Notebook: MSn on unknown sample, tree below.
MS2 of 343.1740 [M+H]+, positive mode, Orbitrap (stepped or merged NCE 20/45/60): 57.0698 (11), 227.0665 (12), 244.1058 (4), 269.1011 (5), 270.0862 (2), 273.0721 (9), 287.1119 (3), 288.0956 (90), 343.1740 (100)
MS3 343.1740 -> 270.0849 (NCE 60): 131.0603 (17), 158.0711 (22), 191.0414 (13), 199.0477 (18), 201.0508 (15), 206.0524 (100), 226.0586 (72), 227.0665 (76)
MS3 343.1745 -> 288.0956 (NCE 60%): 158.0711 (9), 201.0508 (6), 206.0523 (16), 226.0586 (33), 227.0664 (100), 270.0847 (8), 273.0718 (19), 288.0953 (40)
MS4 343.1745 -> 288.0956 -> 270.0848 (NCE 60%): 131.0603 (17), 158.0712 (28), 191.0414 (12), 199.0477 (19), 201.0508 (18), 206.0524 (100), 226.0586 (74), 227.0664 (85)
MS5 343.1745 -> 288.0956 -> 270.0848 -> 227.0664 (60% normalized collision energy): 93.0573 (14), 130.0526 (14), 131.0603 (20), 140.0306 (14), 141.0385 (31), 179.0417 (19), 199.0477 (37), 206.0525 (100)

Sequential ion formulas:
C16H22F3N4O+ -(C4H11N)-> C12H11F3N3O+
C16H22F3N4O+ -(CH10FN)-> C15H12F2N3O+ -(H2O)-> C15H10F2N3+ -(HN3)-> C15H9F2+
1. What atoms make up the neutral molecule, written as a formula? C16H21F3N4O
2. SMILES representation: CC(C)CNC(=O)c1cc2nc(C(C)(C)C)cc(C(F)(F)F)n2n1
